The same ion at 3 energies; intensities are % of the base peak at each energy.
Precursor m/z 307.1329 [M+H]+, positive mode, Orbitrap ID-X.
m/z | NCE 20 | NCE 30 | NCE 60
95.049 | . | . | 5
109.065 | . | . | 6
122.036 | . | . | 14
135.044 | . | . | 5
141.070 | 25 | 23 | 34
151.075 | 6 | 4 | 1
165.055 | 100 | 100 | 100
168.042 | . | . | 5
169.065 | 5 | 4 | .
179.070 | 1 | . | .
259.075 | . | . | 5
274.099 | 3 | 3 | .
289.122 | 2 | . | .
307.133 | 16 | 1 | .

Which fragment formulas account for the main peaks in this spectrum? 165.055 C9H9O3+, 141.070 C11H9+, 122.036 C7H6O2+. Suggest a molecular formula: C20H18O3. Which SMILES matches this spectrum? COc1ccc(C(=O)Cc2ccc3ccccc3c2)c(OC)c1.
